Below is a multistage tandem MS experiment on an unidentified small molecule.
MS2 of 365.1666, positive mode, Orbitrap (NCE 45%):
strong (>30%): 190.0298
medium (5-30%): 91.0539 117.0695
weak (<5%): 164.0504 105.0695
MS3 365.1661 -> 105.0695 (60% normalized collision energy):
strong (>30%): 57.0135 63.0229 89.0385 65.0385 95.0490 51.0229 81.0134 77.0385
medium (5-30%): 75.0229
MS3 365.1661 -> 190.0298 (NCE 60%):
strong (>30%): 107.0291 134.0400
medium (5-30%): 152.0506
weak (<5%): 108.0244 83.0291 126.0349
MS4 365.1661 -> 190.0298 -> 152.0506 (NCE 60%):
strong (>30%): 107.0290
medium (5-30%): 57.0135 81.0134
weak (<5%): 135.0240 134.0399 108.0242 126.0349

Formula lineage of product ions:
C22H22FN2O2+ -(C14H13FN2O2)-> C8H9+
C22H22FN2O2+ -(C12H17N)-> C10H5FNO2+
Precursor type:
[M+H]+
Molecular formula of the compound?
C22H21FN2O2
2D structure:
CC1C(Cc2ccccc2)CCN1C(=O)c1cc(F)c2[nH]c(=O)ccc2c1
